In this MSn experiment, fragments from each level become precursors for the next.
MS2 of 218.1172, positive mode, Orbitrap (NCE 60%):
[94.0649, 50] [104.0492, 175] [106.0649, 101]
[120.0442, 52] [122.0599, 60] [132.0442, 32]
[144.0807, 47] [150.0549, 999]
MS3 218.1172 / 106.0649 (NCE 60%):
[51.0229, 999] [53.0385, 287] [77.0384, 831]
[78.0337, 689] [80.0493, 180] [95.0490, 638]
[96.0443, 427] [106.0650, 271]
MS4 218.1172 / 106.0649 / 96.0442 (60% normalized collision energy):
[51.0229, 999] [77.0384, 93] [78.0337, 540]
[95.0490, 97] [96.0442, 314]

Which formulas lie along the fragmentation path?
C13H16NO2+, minus C6H8O2 gives C7H8N+
Adduct	[M+H]+
Formula	C13H15NO2
Smiles	O=C(O)C1(c2cccnc2)CC2(CCC2)C1
